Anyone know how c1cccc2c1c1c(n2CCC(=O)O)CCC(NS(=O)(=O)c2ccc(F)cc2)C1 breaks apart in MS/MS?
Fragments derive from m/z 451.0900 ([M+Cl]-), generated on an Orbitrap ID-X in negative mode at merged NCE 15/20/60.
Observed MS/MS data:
  [110.0406:0.05]
  [174.0025:1.00]
  [343.0905:0.06]
  [415.1116:0.37]
